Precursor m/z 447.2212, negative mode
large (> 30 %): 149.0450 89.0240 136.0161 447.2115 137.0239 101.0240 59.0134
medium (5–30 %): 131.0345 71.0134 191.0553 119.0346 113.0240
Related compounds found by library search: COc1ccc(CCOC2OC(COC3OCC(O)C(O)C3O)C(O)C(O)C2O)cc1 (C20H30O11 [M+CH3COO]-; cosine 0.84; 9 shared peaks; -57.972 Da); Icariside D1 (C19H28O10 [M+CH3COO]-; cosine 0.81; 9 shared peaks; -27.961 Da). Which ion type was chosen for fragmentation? [M-H]-. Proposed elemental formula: C21H36O10. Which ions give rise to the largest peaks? 149.0450 C5H9O5-, 136.0161 C7H4O3-, 89.0240 C3H5O3-. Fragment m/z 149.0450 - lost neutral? C16H26O5. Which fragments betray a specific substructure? 113.0240 = hexuronic-acid or hexose ring fragment, 59.0134 = acetate or sugar cross-ring ion. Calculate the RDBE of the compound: 4. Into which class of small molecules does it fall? Terpene glycosides. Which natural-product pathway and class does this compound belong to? Terpenoids / Monoterpenoids / Acyclic monoterpenoids. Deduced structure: CC(C)=CCCC(C)=CCOC1OC(COC2OCC(O)(CO)C2O)C(O)C(O)C1O. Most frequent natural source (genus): Hypoxis. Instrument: Orbitrap ID-X. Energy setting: 20% (normalized).
